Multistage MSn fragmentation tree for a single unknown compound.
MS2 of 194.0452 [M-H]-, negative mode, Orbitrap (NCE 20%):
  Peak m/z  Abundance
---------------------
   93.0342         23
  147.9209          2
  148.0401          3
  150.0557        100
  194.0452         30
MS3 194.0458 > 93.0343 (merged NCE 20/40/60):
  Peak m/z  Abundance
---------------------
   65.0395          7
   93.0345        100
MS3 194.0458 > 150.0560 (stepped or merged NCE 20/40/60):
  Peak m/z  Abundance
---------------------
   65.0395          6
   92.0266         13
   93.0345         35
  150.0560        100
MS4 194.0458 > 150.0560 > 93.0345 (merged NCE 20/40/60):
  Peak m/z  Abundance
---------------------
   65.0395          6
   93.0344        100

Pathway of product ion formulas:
C9H8NO4- -(C3H3NO3)-> C6H5O-
C9H8NO4- -(CO2)-> C8H8NO2- -(C2H3NO)-> C6H5O-
formula: C9H9NO4
class: Benzenoids > Benzene and substituted derivatives > Benzoic acids and derivatives
smiles: O=C(O)CNC(=O)c1cccc(O)c1
name: 3-hydroxyhippuric acid
